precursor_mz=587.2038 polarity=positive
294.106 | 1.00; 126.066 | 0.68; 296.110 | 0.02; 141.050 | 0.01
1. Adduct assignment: [2M+H]+
2. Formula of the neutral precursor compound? C14H13F2N3O2
3. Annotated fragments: 126.066 C5H8N3O+
4. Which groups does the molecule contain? amide, benzene ring, pyrimidine, aryl fluoride
5. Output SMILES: Cc1cc(NC(=O)CCc2cc(F)ccc2F)nc(=O)[nH]1
6. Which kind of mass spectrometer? Bruker timsTOF Pro 2
7. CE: 40 eV
8. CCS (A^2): 278.0
